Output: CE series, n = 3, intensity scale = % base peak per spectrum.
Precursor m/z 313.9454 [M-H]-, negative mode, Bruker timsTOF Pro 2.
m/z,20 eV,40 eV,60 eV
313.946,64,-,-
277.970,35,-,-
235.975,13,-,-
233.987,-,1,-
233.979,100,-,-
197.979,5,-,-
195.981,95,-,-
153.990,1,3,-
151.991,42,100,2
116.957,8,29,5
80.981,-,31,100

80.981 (C4HS-) becomes the base peak at high energy, while 233.979 (C11H5ClNOS-) holds that role at low energy.
Identify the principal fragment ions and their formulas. 277.970 C12H5ClNO3S-; 233.979 C11H5ClNOS-; 195.981 C8H3ClNO3-; 151.991 C7H3ClNO-; 116.957 C4H2ClS-; 80.981 C4HS-
Molecular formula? C12H7Cl2NO3S
Translate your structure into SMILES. O=C(O)c1ccc(Cl)c(NC(=O)c2ccc(Cl)s2)c1
Identify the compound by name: 4-chloro-3-(5-chlorothiophene-2-amido)benzoic acid
